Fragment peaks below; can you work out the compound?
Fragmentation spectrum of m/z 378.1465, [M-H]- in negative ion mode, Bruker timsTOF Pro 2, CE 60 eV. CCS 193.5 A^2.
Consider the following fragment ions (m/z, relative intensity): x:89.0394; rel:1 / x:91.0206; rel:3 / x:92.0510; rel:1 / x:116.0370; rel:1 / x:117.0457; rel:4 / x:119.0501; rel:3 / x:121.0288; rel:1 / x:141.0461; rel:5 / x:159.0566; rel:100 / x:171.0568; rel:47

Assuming [M-H]-, what neutral mass results? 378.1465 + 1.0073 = 379.1538 Da.
Taking C21H21N3O4 from the 95 candidates at 10 ppm (+1.5 ppm error, RDBE 13).
Explained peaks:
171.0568 C10H7N2O-, loss of C11H13NO3
159.0566 C9H7N2O-, loss of C12H13NO3
141.0461 C9H5N2-, loss of C12H15NO4
117.0457 C7H5N2-, loss of C14H15NO4
Formula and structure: C21H21N3O4; CC(NC(=O)CCCc1nc2ccccc2c(=O)[nH]1)c1ccc2c(c1)OCO2
